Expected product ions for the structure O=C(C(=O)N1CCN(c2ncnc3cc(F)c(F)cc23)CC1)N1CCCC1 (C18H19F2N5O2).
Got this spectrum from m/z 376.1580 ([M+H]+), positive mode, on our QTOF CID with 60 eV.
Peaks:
70.0289 96 C3H4NO+
70.0649 94 C4H8N+
98.0602 999 C5H8NO+
164.0316 134
165.0266 263 C8H3F2N2+
167.0434 67 C8H5F2N2+
181.0580 758
194.0549 44
195.1142 80 C10H15N2O2+
206.0530 131 C10H6F2N3+
207.0496 57
208.0690 374 C10H8F2N3+
224.0633 89
234.0842 144 C12H10F2N3+
235.0824 85
277.0887 48
Ion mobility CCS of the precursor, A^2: 182.1
